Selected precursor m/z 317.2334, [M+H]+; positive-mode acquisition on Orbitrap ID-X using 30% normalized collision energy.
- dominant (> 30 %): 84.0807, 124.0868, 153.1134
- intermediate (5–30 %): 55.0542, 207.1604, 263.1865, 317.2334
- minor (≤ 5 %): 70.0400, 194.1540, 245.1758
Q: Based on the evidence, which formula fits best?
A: C18H28N4O
Q: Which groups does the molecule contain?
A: amide, piperidine
Q: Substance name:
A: 2-CYCLOPENTYL-1-{2-[4-(CYCLOPROPYLMETHYL)-4H-1,2,4-TRIAZOL-3-YL]PIPERIDIN-1-YL}ETHAN-1-ONE
Q: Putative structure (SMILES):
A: O=C(CC1CCCC1)N1CCCCC1c1nncn1CC1CC1
